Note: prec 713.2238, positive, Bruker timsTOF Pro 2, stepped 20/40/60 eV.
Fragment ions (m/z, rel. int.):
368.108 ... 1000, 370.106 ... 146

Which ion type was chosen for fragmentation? [2M+Na]+. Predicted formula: C14H23N3O3S2.
